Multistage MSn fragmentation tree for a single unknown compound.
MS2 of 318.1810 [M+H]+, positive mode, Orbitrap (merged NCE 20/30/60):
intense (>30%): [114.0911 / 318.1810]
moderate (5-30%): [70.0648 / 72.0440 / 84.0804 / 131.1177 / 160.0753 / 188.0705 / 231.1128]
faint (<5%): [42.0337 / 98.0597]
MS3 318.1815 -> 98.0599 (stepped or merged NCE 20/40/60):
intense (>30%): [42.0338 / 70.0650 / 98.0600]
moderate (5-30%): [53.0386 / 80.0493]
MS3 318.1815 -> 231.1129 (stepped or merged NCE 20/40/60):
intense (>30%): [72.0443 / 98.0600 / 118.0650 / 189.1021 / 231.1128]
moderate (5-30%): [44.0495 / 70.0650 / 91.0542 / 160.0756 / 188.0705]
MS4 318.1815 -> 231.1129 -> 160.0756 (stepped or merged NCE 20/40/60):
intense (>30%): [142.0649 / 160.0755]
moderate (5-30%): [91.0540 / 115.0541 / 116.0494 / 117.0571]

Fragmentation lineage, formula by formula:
C17H24N3O3+ -(C12H16N2O2)-> C5H8NO+
C17H24N3O3+ -(C4H9NO)-> C13H15N2O2+ -(C3H5NO)-> C10H10NO+
1. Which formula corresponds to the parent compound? C17H23N3O3
2. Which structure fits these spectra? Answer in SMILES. Cc1ccc(N2C(=O)CC(NCCN3CCOCC3)C2=O)cc1
